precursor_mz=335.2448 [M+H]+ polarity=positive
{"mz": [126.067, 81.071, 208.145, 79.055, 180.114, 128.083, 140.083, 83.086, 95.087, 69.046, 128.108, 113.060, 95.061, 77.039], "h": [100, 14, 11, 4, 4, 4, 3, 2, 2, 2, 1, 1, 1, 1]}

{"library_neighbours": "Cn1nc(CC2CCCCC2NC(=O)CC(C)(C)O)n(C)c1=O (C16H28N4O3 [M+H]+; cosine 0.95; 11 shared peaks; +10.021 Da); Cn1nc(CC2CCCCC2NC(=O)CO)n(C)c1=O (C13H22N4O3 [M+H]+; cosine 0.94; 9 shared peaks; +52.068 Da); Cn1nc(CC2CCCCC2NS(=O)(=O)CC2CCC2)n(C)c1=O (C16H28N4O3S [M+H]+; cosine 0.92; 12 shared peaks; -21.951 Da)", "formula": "C18H30N4O2", "precursor_ion": "C18H31N4O2+", "fragments": "208.145 C11H18N3O+; 180.114 C9H14N3O+; 126.067 C5H8N3O+; 81.071 C6H9+; 79.055 C6H7+", "smiles": "Cn1nc(CC2CCCCC2NC(=O)C2CC(C)(C)C2)n(C)c1=O", "instrument": "Bruker timsTOF Pro 2", "collision_energy": "60 eV", "ccs": "188.9"}
